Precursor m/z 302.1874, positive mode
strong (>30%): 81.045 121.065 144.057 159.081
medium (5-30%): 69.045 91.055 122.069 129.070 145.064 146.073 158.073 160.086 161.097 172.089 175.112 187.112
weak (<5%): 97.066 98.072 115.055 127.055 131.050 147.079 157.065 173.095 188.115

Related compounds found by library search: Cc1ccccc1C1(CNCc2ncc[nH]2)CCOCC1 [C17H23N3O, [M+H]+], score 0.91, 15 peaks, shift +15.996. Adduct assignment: [M+H]+. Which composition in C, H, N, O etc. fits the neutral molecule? C17H23N3O2. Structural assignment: COc1ccc(C2(CNCc3ncc[nH]3)CCOCC2)cc1. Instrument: Bruker timsTOF Pro 2. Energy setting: 40 eV. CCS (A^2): 172.5.
